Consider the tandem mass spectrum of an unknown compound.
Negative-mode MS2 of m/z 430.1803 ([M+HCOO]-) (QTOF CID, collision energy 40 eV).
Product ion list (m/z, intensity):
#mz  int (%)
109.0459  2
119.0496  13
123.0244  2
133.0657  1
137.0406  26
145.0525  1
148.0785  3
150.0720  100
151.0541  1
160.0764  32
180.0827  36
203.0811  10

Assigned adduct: [M+HCOO]-. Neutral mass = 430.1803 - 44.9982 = 385.1821 Da.
Mass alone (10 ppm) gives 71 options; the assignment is C21H24FN3O3, error +5.0 ppm, RDBE 11.
Candidate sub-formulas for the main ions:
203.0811 C11H11N2O2-, loss of C11H14FNO3
180.0827 C10H11FNO-, loss of C12H14N2O4
160.0764 C10H10NO-, loss of C12H15FN2O4
150.0720 C9H9FN-, loss of C13H16N2O5
137.0406 C8H6FO-, loss of C14H19N3O4
119.0496 C8H7O-, loss of C14H18FN3O4
Portions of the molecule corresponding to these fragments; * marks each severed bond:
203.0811 *C(=O)NCc1ccnc(OCC2CC2)c1
180.0827 *N1CCOC(c2ccc(F)cc2)C1
160.0764 *Cc1ccnc(OCC2CC2)c1
We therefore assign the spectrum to O=C(NCc1ccnc(OCC2CC2)c1)N1CCOC(c2ccc(F)cc2)C1, a compound of formula C21H24FN3O3.
